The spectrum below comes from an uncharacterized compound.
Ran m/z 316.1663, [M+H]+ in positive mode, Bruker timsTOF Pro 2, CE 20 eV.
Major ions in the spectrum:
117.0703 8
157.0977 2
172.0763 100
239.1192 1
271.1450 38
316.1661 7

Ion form [M+H]+; neutral M computed as 316.1663 - 1.0073 = 315.1590.
For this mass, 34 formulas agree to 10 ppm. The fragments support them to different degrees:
C9H23ClFN7O2 +1.4 ppm, 93%
C8H23FN7O3P +2.0 ppm, 100%
C17H21N3O3 +2.3 ppm, 100%
C10H18FN9O2 +7.2 ppm, 74%
Candidate C17H21N3O3 preferred (+2.3 ppm, RDBE 9); candidates such as C8H23FN7O3P achieve the same coverage only with more heteroatom kinds.
Formulas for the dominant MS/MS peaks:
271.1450 C16H19N2O2+, loss of formamide (or NH3 + CO) (CH3NO)
172.0763 C11H10NO+, loss of C6H12N2O2
Pieces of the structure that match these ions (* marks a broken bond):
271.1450 *C1CC(OC)CN1Cc1ncc(-c2ccc(C)cc2)o1
172.0763 *Cc1ncc(-c2ccc(C)cc2)o1
Annotated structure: (2S,4S)-4-methoxy-1-{[5-(4-methylphenyl)-1,3-oxazol-2-yl]methyl}pyrrolidine-2-carboxamide (C17H21N3O3), COC1CC(C(N)=O)N(Cc2ncc(-c3ccc(C)cc3)o2)C1
